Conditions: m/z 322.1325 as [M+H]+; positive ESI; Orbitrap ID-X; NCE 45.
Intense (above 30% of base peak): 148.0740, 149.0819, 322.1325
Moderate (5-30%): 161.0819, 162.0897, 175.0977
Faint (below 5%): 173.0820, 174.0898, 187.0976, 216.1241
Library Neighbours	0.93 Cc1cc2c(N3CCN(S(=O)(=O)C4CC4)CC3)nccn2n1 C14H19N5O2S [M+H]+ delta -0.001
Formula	C14H19N5O2S
Rdbe	8
Smiles	c12ccn(C)c1ncnc2N1CCN(S(=O)(=O)C2CC2)CC1
